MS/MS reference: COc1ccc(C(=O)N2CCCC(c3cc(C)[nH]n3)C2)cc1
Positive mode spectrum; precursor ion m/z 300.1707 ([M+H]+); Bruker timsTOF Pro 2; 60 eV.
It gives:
mz 77.039 abund 1000 [C6H5+]; mz 79.054 abund 64 [C6H7+]; mz 92.026 abund 515; mz 107.049 abund 350 [C7H7O+]; mz 135.045 abund 659 [C8H7O2+]
